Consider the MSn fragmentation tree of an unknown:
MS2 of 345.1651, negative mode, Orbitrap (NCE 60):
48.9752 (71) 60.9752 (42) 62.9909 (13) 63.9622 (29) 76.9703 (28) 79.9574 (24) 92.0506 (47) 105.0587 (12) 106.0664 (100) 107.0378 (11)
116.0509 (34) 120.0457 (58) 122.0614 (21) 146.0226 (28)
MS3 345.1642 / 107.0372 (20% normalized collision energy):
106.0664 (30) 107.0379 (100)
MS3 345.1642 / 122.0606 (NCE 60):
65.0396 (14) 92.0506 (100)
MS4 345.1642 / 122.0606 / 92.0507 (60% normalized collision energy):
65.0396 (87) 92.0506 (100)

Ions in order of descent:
C19H25N2O2S-, minus C13H20NOS gives C6H5NO-
C19H25N2O2S-, minus C12H17NOS gives C7H8NO-, minus CH2O gives C6H6N-
Adduct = [M-H]-
Formula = C19H26N2O2S
Smiles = C[S+]([O-])Cc1ccccc1NC(=O)NC1CC2CC1C1CCCC21
